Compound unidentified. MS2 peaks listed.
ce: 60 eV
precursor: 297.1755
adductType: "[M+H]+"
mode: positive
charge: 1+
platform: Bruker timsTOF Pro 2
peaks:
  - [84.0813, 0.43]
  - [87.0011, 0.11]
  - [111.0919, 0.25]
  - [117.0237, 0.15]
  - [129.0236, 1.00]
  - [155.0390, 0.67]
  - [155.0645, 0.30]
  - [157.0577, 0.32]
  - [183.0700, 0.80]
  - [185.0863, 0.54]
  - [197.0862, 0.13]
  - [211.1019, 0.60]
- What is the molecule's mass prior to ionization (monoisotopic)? 296.1671
- Elemental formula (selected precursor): C14H25N4OS+
- Give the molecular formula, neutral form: C14H24N4OS
- How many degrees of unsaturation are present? 5
- Give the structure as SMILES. CCSc1nnc(N2CCCCC2)n1CC1CCCO1
